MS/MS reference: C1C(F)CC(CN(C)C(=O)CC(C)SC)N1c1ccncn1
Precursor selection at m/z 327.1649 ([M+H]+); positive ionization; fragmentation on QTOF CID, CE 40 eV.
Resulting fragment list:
[(75.027 24), (89.043 9), (96.081 39), (158.072 7), (160.087 73), (180.094 100), (191.130 14), (211.136 20)]
